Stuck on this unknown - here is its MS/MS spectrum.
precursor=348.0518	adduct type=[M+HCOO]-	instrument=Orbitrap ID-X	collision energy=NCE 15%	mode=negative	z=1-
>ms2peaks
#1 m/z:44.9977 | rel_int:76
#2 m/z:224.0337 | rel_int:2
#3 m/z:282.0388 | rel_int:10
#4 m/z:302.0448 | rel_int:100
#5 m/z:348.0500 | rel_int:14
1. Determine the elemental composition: C10H11ClFN5O3
2. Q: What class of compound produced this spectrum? Nucleosides, nucleotides, and analogues > Purine nucleosides > Purine 2-deoxyribonucleosides
3. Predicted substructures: alcohol, imidazole, pyrimidine, aryl chloride
4. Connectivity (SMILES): Nc1nc(Cl)nc2c1ncn2C1OC(CO)C(O)C1F
5. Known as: Clofarabine
